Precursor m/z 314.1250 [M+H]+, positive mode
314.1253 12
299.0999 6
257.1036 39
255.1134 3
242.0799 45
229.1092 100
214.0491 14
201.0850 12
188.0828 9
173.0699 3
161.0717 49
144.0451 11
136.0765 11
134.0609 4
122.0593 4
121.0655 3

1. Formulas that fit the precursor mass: C15H15N5O3 (+0.7 ppm), C9H21Cl2N7O (-2.4 ppm), C9H17F2N5O5 (-6.6 ppm); 35 CHNOPSFCl formulas within 10 ppm
2. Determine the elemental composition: C15H15N5O3
3. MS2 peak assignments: 299.0999 C14H13N5O3+, 136.0765 C8H10NO+, 134.0609 C8H8NO+, 122.0593 C7H8NO+
4. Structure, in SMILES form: c12nc3n(c1c(=O)n(C)c(=O)n2C)CCN3c1cccc(O)c1
5. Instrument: Bruker timsTOF Pro 2
6. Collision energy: 40 eV
7. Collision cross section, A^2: 173.4
